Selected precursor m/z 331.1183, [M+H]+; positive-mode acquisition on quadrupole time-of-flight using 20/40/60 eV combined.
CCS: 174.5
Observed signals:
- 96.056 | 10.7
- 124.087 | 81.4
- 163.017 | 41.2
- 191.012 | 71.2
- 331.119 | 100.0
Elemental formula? C14H14F4N4O. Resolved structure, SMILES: c1ccc(C(=O)NCCCc2n[nH]c(C)n2)c(F)c1C(F)(F)F.
